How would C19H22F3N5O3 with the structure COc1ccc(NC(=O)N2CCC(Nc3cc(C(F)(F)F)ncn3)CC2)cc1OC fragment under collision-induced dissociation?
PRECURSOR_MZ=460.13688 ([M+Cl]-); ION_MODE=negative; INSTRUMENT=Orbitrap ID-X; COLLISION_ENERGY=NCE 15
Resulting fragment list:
strong (>30%): 245.10194 [C10H12F3N4-] 424.16220 [C19H21F3N5O3-] 460.13885
medium (5-30%): 281.07871
